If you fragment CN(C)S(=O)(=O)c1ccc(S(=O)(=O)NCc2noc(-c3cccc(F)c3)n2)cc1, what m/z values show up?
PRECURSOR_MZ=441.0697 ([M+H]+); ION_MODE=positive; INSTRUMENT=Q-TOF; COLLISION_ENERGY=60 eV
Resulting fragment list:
m/z 108.081 (I=1.00) m/z 184.042 (I=0.73) m/z 75.023 (I=0.57) m/z 123.024 (I=0.47) m/z 136.076 (I=0.45) m/z 77.039 (I=0.32) m/z 95.029 (I=0.26) m/z 92.016 (I=0.23) m/z 74.016 (I=0.18) m/z 79.055 (I=0.17) m/z 198.049 (I=0.17) m/z 105.059 (I=0.14) m/z 121.034 (I=0.12) m/z 91.053 (I=0.12) m/z 118.065 (I=0.11) m/z 92.049 (I=0.10) m/z 93.058 (I=0.10) m/z 108.011 (I=0.09) m/z 119.074 (I=0.09) m/z 120.083 (I=0.08)
